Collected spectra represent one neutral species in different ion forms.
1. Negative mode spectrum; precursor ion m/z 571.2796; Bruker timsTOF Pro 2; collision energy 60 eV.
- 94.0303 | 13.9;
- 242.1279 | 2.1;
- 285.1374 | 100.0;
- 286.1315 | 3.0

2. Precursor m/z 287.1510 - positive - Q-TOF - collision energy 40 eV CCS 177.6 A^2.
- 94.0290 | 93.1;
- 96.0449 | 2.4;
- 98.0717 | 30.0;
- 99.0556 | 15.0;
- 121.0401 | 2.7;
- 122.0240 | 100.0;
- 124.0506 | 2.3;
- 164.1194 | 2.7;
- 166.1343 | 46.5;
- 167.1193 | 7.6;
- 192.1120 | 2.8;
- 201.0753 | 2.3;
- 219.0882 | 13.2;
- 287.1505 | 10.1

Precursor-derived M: 286.1434 from 571.2796 as [2M-H]-; 286.1437 from 287.1510 as [M+H]+.
Formula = C15H18N4O2
Fragments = from the [2M-H]- precursor, 285.1374 C15H17N4O2-, 94.0303 C5H4NO-
Smiles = Cn1nc(C2CCCC2)cc1NC(=O)c1cncc(O)c1
Name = N-(3-cyclopentyl-1-methyl-1H-pyrazol-5-yl)-5-hydroxypyridine-3-carboxamide
